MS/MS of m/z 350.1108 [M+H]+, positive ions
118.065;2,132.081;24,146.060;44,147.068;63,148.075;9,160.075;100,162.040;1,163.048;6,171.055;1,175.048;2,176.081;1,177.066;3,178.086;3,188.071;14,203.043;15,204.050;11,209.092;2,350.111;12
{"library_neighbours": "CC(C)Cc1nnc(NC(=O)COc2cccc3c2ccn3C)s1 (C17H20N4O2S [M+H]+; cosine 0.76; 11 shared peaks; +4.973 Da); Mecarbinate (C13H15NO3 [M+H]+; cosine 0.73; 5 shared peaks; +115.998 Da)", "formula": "C17H14F3N3O2", "fragments": "203.043 C8H6F3N2O+, 160.075 C10H10NO+, 147.068 C9H9NO+, 146.060 C9H8NO+, 132.081 C9H10N+", "smiles": "Cn1ccc2c(OCC(=O)Nc3ccc(C(F)(F)F)nc3)cccc21", "name": "EiM08-38345", "instrument": "Orbitrap ID-X", "collision_energy": "NCE 30%"}
